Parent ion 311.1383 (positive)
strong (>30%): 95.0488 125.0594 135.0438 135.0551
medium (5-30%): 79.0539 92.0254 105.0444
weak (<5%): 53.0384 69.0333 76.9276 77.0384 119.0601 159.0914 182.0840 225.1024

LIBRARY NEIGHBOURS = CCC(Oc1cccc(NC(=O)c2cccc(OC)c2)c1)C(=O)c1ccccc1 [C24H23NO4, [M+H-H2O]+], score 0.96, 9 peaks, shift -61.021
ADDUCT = [M+H]+
FORMULA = C18H18N2O3
FRAGMENTS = 159.0914 C10H11N2+; 135.0551 C7H7N2O+; 135.0438 C8H7O2+; 105.0444 C6H5N2+; 95.0488 C6H7O+; 92.0254 C6H4O+; 79.0539 C6H7+; 53.0384 C4H5+
DIAGNOSTIC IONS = 135.0438 = methylenedioxybenzyl or methoxybenzoyl; 77.0384 = phenyl
SMILES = COc1cccc(C(=O)N2CC(C)C(=O)Nc3ccccc32)c1
INSTRUMENT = Orbitrap ID-X
COLLISION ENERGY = NCE 60
